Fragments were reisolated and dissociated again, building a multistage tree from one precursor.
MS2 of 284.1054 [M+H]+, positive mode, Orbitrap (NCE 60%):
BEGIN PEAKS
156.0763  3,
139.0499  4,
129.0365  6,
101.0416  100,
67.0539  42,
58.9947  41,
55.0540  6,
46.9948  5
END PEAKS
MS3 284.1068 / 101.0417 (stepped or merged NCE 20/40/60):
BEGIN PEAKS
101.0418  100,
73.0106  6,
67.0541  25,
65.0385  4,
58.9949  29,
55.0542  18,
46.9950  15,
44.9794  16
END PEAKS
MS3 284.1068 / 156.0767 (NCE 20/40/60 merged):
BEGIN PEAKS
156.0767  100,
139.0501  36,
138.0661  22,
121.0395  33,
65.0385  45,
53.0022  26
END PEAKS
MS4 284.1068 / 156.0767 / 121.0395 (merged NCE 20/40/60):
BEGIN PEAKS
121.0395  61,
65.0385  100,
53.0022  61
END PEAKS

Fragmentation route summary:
C12H18N3O3S+, minus C7H9N3O3 gives C5H9S+
C12H18N3O3S+, minus C6H8OS gives C6H10N3O2+, minus H5NO gives C6H5N2O+
1. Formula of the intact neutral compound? C12H17N3O3S
2. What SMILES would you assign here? O=C(O)c1cc(CCNC(=O)C2CCSCC2)[nH]n1
